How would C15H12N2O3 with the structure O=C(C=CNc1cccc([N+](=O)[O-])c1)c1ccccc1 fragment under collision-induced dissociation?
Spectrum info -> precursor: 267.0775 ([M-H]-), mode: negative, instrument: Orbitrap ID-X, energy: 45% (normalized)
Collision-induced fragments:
peak_mz | int
---: | ---:
137.0354 | 100
218.0608 | 95
132.0451 | 93
45.9930 | 71
144.0452 | 60
236.0714 | 57
220.0762 | 38
107.0373 | 29
